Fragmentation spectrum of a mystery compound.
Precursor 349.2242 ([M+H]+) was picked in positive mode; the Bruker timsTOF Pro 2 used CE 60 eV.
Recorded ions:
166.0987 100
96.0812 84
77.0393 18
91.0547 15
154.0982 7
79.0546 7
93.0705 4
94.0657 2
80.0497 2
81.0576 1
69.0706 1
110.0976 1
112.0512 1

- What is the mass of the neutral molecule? 348.2161
- Ion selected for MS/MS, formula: C18H29N4O3+
- Fragment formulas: 166.0987 C8H12N3O+; 154.0982 C7H12N3O+; 96.0812 C6H10N+; 91.0547 C7H7+; 77.0393 C6H5+
- Fragment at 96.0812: C6H10N+
- Product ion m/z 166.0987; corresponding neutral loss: C10H17NO2
- What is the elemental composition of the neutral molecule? C18H28N4O3
- RDBE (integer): 7
- What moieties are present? amide
- Please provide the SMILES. CCOC1CC(NC(=O)Cn2nc3n(c2=O)CCCCC3)C12CCC2
